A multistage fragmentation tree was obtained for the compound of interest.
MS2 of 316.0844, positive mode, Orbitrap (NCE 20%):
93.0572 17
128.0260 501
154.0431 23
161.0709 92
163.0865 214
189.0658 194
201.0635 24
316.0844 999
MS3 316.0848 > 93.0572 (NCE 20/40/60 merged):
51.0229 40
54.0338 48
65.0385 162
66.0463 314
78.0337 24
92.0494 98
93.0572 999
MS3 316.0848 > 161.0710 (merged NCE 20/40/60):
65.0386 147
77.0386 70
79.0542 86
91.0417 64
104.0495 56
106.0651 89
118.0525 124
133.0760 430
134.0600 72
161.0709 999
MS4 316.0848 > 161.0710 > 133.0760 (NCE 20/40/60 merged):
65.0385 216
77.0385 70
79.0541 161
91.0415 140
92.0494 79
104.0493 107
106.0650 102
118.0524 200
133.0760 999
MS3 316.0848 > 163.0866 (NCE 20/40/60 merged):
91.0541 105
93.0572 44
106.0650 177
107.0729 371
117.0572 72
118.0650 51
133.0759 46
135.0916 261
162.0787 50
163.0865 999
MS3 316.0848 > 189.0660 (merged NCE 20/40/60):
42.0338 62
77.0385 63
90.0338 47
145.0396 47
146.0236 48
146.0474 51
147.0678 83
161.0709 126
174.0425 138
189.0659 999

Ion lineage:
C16H15ClN3O2+ -(C10H8ClN2O2)-> C6H7N+
C16H15ClN3O2+ -(C7H6ClNO)-> C9H9N2O+ -(CO)-> C8H9N2+
C16H15ClN3O2+ -(C7H4ClNO)-> C9H11N2O+
C16H15ClN3O2+ -(C6H6ClN)-> C10H9N2O2+
Ionization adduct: [M+H]+
Formula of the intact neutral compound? C16H14ClN3O2
Molecular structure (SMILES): CN1C(=O)Cc2cc(NC(=O)Nc3cccc(Cl)c3)ccc21
